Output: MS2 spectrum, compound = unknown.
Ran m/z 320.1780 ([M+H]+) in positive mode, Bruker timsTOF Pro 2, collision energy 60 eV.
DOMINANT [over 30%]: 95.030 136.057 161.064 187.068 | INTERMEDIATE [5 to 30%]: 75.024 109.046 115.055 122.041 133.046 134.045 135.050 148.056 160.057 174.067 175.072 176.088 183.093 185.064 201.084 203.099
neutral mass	319.1696
precursor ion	C17H23FN3O2+
diagnostic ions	109.046 = fluorobenzyl
formula	C17H22FN3O2
groups	amide; benzene ring; pyrazole; aryl fluoride
smiles	Cc1c(C(C)NC(=O)COC(C)C)cnn1-c1ccc(F)cc1
